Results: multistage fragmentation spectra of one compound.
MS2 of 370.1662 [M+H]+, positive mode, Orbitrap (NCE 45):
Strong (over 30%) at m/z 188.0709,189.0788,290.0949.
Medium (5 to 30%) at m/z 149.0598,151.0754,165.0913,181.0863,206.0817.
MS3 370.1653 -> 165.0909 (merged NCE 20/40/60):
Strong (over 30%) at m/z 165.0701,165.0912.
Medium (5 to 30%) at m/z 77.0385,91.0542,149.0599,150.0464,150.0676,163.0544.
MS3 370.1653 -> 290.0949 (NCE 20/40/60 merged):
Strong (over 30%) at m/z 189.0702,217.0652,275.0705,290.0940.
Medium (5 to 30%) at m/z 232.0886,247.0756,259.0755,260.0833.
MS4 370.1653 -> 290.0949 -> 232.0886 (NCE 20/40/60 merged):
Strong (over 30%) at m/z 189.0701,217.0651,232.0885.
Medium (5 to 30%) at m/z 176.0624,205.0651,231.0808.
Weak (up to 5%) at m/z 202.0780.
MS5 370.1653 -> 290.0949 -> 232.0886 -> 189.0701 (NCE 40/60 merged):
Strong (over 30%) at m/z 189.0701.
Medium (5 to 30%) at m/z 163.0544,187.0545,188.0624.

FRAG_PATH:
C21H24NO5+ -(C2H10NO2)-> C19H14O3+ -(C2H2O2)-> C17H12O+ -(C2H3O)-> C15H9+
What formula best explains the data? C21H23NO5. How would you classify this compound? Alkaloids and derivatives / Protopine alkaloids. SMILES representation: c12cc3c(cc1CCN(C)Cc1c(ccc(OC)c1OC)CC2=O)OCO3. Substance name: Allocryptopine. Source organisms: Glaucium corniculatum, Eschscholzia californica and 68 more.
